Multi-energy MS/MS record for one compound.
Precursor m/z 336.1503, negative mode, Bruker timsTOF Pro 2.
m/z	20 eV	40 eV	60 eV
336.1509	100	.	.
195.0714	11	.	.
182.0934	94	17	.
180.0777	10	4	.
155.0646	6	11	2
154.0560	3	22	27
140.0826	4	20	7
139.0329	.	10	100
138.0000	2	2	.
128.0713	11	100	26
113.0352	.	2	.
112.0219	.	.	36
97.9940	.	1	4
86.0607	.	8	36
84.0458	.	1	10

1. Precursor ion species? [M-H]-
2. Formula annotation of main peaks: 195.0714 C8H11N4S-, 128.0713 C6H10NO2-, 86.0607 C4H8NO-
3. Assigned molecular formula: C15H23N5O2S
4. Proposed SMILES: CC(C)(C)c1cn2nc(NCCC(=O)N3CCOCC3)sc2n1
